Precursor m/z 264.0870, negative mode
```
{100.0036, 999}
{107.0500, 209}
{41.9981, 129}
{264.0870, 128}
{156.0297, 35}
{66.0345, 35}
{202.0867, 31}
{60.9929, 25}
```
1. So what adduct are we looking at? [M-H]-
2. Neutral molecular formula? C13H15NO5
3. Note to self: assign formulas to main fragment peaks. 156.0297 C6H6NO4-; 107.0500 C7H7O-; 100.0036 C3H2NO3-; 66.0345 C4H4N-; 41.9981 CNO-
4. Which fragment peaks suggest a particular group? 41.9981 = cyanate
5. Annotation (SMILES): O=C(O)C1C(O)CCN1C(=O)OCc1ccccc1
6. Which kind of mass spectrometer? Orbitrap ID-X
7. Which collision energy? merged NCE 20/30/60
